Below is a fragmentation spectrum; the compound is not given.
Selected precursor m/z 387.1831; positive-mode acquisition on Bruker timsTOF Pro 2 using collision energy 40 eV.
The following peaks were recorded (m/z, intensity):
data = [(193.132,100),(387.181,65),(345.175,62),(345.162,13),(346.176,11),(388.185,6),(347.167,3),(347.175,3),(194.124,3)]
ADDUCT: [M+Na]+
FORMULA: C18H28N4O2S
NAME: N-[4-({[(2S,3R)-2-tert-butyl-6-oxopiperidin-3-yl]amino}methyl)-1,3-thiazol-2-yl]-N-cyclopropylacetamide
SMILES: CC(=O)N(c1nc(CNC2CCC(=O)NC2C(C)(C)C)cs1)C1CC1
